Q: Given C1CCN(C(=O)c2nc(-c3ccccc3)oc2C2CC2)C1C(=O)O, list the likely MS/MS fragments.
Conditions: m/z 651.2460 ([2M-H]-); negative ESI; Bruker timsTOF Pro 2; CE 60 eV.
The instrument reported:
strong (>30%): 281.130 325.119
medium (5-30%): 85.029 184.077 210.056
weak (<5%): 253.135 121.030
Ion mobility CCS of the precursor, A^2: 241.6
